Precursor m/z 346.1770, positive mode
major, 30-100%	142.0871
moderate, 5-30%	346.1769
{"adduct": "[M+H]+", "candidate_formulas": "C18H23N3O4 (+2.5 ppm), C12H25F2N3O6 (-4.1 ppm), C18H24ClN5 (-6.7 ppm), C15H27N3O4S (-7.3 ppm), C23H23NO2 (-9.1 ppm); 48 CHNOPSFCl formulas within 10 ppm", "formula": "C18H23N3O4", "smiles": "CC1(C)C(=O)Nc2ccccc2N1C(=O)CN1CCCC(C(=O)O)C1", "instrument": "Bruker timsTOF Pro 2", "collision_energy": "20 eV", "ccs": "186.3"}
